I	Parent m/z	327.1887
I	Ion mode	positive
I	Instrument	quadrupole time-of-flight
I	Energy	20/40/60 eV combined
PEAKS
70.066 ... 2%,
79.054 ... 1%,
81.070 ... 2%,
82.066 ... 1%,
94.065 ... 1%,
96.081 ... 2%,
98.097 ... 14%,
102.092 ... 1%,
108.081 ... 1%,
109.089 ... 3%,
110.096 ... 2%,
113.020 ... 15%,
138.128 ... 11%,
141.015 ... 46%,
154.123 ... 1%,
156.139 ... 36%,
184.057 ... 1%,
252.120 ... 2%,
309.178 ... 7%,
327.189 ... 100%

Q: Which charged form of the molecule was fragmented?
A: [M+H]+
Q: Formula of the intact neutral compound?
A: C17H24F2N2O2
Q: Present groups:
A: amide, alcohol, tertiary amine, benzene ring, piperidine, aryl fluoride
Q: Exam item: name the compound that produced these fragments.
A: 3,5-difluoro-N-{[1-(2-hydroxypropyl)piperidin-4-yl]methyl}-N-methylbenzamide
Q: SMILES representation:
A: CC(O)CN1CCC(CN(C)C(=O)c2cc(F)cc(F)c2)CC1
